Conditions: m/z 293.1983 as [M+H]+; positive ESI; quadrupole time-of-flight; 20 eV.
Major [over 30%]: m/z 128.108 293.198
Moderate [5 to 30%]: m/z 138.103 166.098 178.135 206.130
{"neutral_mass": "292.1899", "precursor_ion": "C15H25N4O2+", "fragments": "206.130 C11H16N3O+; 178.135 C10H16N3+; 166.098 C8H12N3O+; 138.103 C7H12N3+; 128.108 C7H14NO+", "neutral_losses": "C4H9NO (morpholine) to 206.130", "formula": "C15H24N4O2", "rdbe": "6", "groups": "amide; tertiary amine; morpholine; pyrazole", "smiles": "CC(C)(C(=O)Nc1cc2n(n1)CCCC2)N1CCOCC1", "name": "2-methyl-2-(morpholin-4-yl)-N-{4H,5H,6H,7H-pyrazolo[1,5-a]pyridin-2-yl}propanamide"}
